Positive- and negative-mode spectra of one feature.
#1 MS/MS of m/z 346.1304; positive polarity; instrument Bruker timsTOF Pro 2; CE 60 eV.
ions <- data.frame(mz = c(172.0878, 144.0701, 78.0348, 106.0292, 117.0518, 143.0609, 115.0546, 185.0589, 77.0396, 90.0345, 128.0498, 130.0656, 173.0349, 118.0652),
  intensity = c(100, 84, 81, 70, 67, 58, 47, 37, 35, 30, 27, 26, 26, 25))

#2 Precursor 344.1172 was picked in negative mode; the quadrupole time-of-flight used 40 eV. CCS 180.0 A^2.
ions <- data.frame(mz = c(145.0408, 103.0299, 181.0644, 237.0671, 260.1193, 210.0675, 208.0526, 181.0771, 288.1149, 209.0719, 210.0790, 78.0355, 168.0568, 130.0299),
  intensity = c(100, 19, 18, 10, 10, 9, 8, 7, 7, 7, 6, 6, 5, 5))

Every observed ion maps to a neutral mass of 345.1231 from 346.1304 as [M+H]+, 345.1245 from 344.1172 as [M-H]-.
1. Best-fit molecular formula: C19H15N5O2
2. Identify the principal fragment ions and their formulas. from the [M+H]+ precursor, 172.0878 C10H10N3+, 144.0701 C9H8N2+, 143.0609 C9H7N2+, 78.0348 C5H4N+, 77.0396 C6H5+
3. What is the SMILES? c1ccncc1-c1cc(C(=O)N(C)c2cc(-c3ccccc3)[nH]n2)no1
4. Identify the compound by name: N-methyl-N-(5-phenyl-1H-pyrazol-3-yl)-5-(pyridin-3-yl)-1,2-oxazole-3-carboxamide
